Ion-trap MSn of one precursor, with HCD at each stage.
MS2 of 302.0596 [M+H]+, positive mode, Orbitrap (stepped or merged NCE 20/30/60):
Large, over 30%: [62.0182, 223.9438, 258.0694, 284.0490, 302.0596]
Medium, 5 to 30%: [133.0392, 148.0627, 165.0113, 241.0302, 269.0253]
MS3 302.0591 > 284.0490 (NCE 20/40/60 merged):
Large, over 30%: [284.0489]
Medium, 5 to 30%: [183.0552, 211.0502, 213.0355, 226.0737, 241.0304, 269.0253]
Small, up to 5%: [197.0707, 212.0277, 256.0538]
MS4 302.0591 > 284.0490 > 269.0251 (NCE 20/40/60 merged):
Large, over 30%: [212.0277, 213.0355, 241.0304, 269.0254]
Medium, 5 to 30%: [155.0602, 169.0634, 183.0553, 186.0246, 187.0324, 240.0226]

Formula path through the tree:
C14H12N3O3S+ -(H2O)-> C14H10N3O2S+ -(CH3)-> C13H7N3O2S+
Molecular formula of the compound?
C14H11N3O3S
So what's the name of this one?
2-[(6-methoxy-1H-1,3-benzodiazol-2-yl)sulfanyl]pyridine-3-carboxylic acid
SMILES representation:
COc1ccc2nc(Sc3ncccc3C(=O)O)[nH]c2c1
